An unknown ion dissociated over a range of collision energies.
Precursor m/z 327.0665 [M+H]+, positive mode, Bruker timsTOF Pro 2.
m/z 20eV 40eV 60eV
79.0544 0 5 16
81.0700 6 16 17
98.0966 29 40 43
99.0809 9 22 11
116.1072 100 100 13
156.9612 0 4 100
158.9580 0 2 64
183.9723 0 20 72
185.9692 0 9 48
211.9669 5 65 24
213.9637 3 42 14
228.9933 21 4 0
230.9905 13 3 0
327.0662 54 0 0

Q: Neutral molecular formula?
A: C15H16Cl2N2O2
Q: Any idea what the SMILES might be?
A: CC1(C)OCCC1NC(=O)c1[nH]c2ccc(Cl)cc2c1Cl
